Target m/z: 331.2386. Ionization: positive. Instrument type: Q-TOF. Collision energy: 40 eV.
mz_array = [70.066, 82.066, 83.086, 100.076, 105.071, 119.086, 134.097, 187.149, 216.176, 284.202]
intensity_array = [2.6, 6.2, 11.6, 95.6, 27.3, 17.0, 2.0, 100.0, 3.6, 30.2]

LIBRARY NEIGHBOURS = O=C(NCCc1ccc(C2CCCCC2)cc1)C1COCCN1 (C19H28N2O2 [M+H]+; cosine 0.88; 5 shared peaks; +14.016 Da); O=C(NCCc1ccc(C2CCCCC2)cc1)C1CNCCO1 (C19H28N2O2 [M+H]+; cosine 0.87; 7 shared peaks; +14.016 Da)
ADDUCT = [M+H]+
NEUTRAL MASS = 330.2307
FORMULA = C20H30N2O2
RDBE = 7
SMILES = NC1(C(=O)NCCc2ccc(C3CCCCC3)cc2)CCOCC1
